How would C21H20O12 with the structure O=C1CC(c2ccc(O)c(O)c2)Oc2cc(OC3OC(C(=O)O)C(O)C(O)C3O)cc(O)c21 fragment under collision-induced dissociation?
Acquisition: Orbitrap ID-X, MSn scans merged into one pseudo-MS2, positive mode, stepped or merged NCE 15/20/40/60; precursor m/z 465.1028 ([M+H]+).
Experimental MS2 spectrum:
289.071 <1.000> "C15H13O6+" | 153.018 <0.938> "C7H5O4+" | 163.039 <0.389> "C9H7O3+" | 117.034 <0.125> "C8H5O+" | 135.044 <0.125> "C8H7O2+" | 67.018 <0.100> "C4H3O+" |
89.039 <0.091> "C7H5+" | 145.028 <0.088> "C9H5O2+" | 303.050 <0.086> "C15H11O7+" | 68.997 <0.061> "C3HO2+" | 69.033 <0.037> "C4H5O+" | 179.034 <0.035> "C9H7O4+" |
465.103 <0.029> "C21H21O12+" | 171.029 <0.028> | 123.044 <0.028> "C7H7O2+" | 97.028 <0.027> "C5H5O2+" | 271.060 <0.023> "C15H11O5+"
